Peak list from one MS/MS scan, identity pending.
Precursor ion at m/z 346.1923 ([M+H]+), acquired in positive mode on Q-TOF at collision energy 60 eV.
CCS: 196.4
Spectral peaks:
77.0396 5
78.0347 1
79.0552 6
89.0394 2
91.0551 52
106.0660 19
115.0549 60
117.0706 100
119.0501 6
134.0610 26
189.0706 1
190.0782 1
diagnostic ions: 91.0551 = benzyl/tropylium; 77.0396 = phenyl
formula: C22H23N3O
rdbe: 13
groups: amide; benzene ring; pyrazole
smiles: Cc1cc(C)n(Cc2cccc(C(=O)NC3CCc4ccccc43)c2)n1
